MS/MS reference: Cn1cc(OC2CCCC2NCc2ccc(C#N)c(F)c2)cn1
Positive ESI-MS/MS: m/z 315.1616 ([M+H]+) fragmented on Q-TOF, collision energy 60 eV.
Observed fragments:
83.030 3
107.030 73 C7H4F+
108.027 13
114.034 3 C8H4N+
122.040 4 C7H5FN+
134.040 100 C8H5FN+
Collision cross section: 181.1
